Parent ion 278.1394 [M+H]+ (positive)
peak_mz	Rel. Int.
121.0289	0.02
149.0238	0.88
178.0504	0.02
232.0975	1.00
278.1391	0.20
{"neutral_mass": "277.1314", "candidate_formulas": "C16H15N5 (-2.2 ppm), C15H19NO4 (+2.6 ppm), C10H20ClN5O2 (+5.7 ppm); 16 CHNOPSFCl formulas within 10 ppm", "formula": "C15H19NO4", "fragments": "232.0975 C13H14NO3+, 149.0238 C8H5O3+", "smiles": "CCOC1CCN(C(=O)c2ccc(C(=O)O)cc2)CC1", "name": "4-(4-ethoxypiperidine-1-carbonyl)benzoic acid", "instrument": "Bruker timsTOF Pro 2", "collision_energy": "20 eV", "ccs": "167.3"}
